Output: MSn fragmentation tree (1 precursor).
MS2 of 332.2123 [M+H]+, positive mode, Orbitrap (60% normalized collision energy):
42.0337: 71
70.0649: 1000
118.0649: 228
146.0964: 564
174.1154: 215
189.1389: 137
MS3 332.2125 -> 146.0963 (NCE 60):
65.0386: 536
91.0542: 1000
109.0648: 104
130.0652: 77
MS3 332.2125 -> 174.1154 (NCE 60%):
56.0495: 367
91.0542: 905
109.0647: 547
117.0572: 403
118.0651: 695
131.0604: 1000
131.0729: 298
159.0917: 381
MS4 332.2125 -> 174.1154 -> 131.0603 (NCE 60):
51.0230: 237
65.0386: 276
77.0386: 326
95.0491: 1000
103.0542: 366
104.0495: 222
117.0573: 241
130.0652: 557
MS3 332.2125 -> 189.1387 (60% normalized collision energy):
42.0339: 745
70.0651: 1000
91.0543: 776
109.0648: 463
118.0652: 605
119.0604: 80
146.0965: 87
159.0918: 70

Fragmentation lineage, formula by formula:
C22H26N3+ -(C12H14N2)-> C10H12N+
C22H26N3+ -(C11H12N)-> C11H14N2+ -(C3H7)-> C8H7N2+
C22H26N3+ -(C10H9N)-> C12H17N2+
Formula: C22H25N3
Name: Centhaquine
Smiles: Cc1cccc(N2CCN(CCc3ccc4ccccc4n3)CC2)c1
